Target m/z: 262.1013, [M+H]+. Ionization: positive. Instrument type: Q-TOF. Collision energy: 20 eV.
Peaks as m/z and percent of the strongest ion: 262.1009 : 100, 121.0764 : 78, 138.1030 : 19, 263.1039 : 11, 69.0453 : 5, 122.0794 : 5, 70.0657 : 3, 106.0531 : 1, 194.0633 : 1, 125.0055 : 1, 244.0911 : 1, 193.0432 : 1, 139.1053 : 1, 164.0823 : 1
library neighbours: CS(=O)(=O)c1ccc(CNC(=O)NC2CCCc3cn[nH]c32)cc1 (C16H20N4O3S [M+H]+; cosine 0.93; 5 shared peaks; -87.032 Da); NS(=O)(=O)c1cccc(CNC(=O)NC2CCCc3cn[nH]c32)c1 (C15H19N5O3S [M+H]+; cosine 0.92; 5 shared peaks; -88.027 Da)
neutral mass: 261.0936
formula: C13H15N3OS
smiles: N1(C(=O)Cc2cccs2)CCCC1c1ncc[nH]1
